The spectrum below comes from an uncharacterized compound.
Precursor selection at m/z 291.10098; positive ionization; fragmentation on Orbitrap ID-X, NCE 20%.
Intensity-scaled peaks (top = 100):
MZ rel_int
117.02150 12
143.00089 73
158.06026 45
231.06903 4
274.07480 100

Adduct [M+H]+ -> M = 291.10098 - 1.0073 = 290.0937 Da
formula_candidates=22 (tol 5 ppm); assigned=C14H15ClN4O; error=+0.9 ppm; rdbe=9
The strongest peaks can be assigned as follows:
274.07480 C14H13ClN3O+, loss of ammonia (H3N)
158.06026 C10H8NO+, loss of C4H8ClN3
143.00089 C5H4ClN2O+, loss of C9H12N2
117.02150 C4H6ClN2+, loss of C10H10N2O
Explained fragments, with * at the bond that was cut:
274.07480 *C1c2ccccc2CC1NC(=O)c1c(Cl)cnn1C
158.06026 *C(=O)NC1Cc2ccccc2C1*
143.00089 *C(=O)c1c(Cl)cnn1C
117.02150 *c1c(Cl)cnn1C
The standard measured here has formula C14H15ClN4O and structure Cn1ncc(Cl)c1C(=O)NC1Cc2ccccc2C1N.
